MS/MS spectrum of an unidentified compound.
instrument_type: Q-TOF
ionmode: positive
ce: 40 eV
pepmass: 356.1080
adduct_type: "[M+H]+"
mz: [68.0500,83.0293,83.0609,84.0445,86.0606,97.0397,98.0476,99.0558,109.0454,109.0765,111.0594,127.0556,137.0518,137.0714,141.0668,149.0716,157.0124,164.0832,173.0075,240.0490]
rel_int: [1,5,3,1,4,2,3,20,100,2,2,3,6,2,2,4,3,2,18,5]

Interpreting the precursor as [M+H]+ gives M = 356.1080 - 1.0073, i.e. 355.1007 Da.
10 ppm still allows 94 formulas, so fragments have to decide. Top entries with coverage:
C13H12F3N7O2 +0.7 ppm, 100%
C15H18FN3O4S +1.5 ppm, 100%
C10H19ClFN7O2S +3.9 ppm, 100%
C16H11F2N7O +4.0 ppm, 99%
No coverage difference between C15H18FN3O4S and C13H12F3N7O2 was observed; formula = C15H18FN3O4S (+1.5 ppm, RDBE 8).
Interpretation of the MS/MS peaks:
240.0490 C11H11FNO2S+, loss of C4H8N2O2
173.0075 C7H6FO2S+, loss of C8H13N3O2
109.0454 C7H6F+, loss of C8H13N3O4S; fluorobenzyl
99.0558 C4H7N2O+, loss of C11H12FNO3S
98.0476 C4H6N2O+, loss of C11H13FNO3S
86.0606 C4H8NO+, loss of C11H11FN2O3S
Fragment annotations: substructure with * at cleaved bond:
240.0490 *C1CN(S(=O)(=O)c2cc(C)cc(F)c2)CC1*
173.0075 *S(=O)(=O)c1cc(C)cc(F)c1
109.0454 *c1cc(C)cc(F)c1
99.0558 *Oc1cnn(C)c1
Verdict: n1cc(OC2CN(S(=O)(=O)c3cc(C)cc(F)c3)CC2O)cn1C (formula C15H18FN3O4S).
